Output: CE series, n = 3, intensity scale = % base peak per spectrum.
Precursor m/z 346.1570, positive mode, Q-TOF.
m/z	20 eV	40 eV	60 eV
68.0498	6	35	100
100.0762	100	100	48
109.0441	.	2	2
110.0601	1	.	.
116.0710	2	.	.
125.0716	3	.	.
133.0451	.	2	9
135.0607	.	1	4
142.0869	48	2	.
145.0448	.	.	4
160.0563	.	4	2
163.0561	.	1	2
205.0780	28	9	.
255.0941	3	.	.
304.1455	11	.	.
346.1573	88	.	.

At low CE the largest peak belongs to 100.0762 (C5H10NO+); by high CE, 68.0498 (C4H6N+) is largest.
Question: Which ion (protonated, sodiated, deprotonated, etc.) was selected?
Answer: [M+H]+
Question: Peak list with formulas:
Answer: 304.1455 C16H19FN3O2+, 205.0780 C11H10FN2O+, 142.0869 C7H12NO2+, 100.0762 C5H10NO+, 68.0498 C4H6N+
Question: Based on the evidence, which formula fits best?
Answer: C18H20FN3O3
Question: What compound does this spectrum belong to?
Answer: 1-[(2R,4S)-2-{5-[2-(4-fluorophenyl)cyclopropyl]-1,3,4-oxadiazol-2-yl}-4-methoxypyrrolidin-1-yl]ethan-1-one
Question: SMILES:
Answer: C1C(c2ccc(F)cc2)C1c1nnc(C2CC(OC)CN2C(C)=O)o1
